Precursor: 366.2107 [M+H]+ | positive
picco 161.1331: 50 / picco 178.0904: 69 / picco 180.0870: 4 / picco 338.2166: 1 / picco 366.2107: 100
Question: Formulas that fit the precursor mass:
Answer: C13H31N7OS2 (+0.7 ppm), C20H31NO3S (+2.6 ppm), C17H30ClF2N3O (-3.1 ppm), C17H33Cl2N3O (+9.2 ppm); 33 CHNOPSFCl formulas within 10 ppm
Question: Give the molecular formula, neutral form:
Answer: C20H31NO3S
Question: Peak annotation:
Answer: 178.0904 C7H16NO2S+, 161.1331 C12H17+
Question: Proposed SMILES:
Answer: CCS(=O)(=O)C1CCN(C(=O)C(C)c2cccc(CC(C)C)c2)CC1
Question: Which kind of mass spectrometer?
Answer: Bruker timsTOF Pro 2
Question: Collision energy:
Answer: 20 eV
Question: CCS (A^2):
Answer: 188.4
